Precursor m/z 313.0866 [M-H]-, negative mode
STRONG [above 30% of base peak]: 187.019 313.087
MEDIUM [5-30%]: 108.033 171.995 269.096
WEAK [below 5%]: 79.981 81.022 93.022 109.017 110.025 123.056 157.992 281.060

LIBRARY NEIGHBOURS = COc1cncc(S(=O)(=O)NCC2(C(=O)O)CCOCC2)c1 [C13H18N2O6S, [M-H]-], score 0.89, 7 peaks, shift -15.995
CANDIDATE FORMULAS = C13H18N2O5S (+0.7 ppm), C14H11FN6O2 (+3.6 ppm), C9H17F2N4O4P (-5.3 ppm), C9H14N8O3S (+9.3 ppm); 65 CHNOPSFCl formulas within 10 ppm
FORMULA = C13H18N2O5S
FRAGMENTS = 269.096 C12H17N2O3S-, 187.019 C6H7N2O3S-, 171.995 C5H4N2O3S-
NEUTRAL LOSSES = CO2 (carbon dioxide) to 269.096
GROUPS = carboxylic acid, methoxy, sulfonamide, pyridine
SMILES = COc1cncc(S(=O)(=O)NC2CCCC(C(=O)O)C2)c1
INSTRUMENT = Bruker timsTOF Pro 2
COLLISION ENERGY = stepped 20/40/60 eV
CCS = 174.0
